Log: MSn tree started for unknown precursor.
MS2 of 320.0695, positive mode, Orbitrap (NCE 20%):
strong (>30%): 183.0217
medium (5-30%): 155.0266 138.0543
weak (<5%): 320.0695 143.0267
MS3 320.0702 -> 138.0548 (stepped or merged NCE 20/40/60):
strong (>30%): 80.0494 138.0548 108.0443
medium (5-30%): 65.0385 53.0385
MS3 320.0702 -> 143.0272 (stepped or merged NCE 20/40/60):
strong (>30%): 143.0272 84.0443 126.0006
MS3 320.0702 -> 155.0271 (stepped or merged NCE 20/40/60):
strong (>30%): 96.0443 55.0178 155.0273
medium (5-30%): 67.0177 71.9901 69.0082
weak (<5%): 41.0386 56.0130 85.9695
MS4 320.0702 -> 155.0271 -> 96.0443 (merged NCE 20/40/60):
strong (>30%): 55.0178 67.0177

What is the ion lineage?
C14H14N3O4S+ -(C7H6N2O2S)-> C7H8NO2+
C14H14N3O4S+ -(C9H7NO3)-> C5H7N2OS+
C14H14N3O4S+ -(C8H7NO3)-> C6H7N2OS+ -(CHNS)-> C5H6NO+
State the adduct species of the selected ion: [M+H]+
Write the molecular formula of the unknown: C14H13N3O4S
Q: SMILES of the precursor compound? Cc1cc(=O)nc(SCC(=O)Nc2ccc3c(c2)OCO3)[nH]1
